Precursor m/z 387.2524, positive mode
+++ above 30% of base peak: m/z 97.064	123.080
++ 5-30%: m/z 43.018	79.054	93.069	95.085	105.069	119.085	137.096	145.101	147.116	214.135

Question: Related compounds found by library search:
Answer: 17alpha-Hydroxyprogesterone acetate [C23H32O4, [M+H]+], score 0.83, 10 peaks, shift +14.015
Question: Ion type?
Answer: [M+H]+
Question: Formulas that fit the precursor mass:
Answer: C24H34O4 (-1.5 ppm), C19H34F4O3 (+1.9 ppm), C12H32ClFN10O (+4.7 ppm); 21 CHNOPSFCl formulas within 5 ppm
Question: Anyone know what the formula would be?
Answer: C24H34O4
Question: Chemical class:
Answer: Lipids and lipid-like molecules > Steroids and steroid derivatives > Pregnane steroids
Question: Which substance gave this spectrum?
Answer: Medroxyprogesterone Acetate,(S)
Question: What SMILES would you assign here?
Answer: C12(C)CCC3C(CC(C)C4=CC(=O)CCC43C)C1CCC2(OC(C)=O)C(C)=O
Question: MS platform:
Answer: Orbitrap ID-X
Question: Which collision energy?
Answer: 60% (normalized)
